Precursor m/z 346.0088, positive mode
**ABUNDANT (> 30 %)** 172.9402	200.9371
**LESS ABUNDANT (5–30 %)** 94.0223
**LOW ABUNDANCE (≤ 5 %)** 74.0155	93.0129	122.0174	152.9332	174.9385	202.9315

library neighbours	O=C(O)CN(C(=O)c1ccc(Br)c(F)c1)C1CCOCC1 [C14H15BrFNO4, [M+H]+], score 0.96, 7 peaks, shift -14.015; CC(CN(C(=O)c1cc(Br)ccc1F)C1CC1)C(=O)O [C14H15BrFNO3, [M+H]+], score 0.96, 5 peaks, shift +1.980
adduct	[M+H]+
formula	C13H13BrFNO4
fragments	172.9402 C6H3BrF+; 94.0223 C6H3F+
smiles	COC(=O)C1CC(O)CN1C(=O)c1cc(Br)ccc1F
instrument	Bruker timsTOF Pro 2
collision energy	60 eV
ccs	162.9
